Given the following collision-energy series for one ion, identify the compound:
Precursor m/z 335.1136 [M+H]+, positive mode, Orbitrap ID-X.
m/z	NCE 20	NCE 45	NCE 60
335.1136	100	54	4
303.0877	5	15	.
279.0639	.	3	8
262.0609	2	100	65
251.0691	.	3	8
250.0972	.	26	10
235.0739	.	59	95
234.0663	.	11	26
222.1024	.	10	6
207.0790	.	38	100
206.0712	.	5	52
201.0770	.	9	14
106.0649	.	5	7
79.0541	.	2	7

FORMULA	C18H14N4O3
SMILES	COC(=O)c1ccc(Oc2nc3ccccc3n3c(C)nnc23)cc1
